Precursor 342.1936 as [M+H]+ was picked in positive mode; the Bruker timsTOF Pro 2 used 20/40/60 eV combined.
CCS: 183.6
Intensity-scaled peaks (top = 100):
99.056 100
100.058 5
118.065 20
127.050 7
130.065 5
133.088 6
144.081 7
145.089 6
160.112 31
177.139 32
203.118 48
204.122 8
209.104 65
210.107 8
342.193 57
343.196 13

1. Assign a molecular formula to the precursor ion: C18H24N5O2+
2. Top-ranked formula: C18H23N5O2
3. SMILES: CC1Cc2ccccc2N1CCNC(=O)NCc1nc(C2CC2)no1
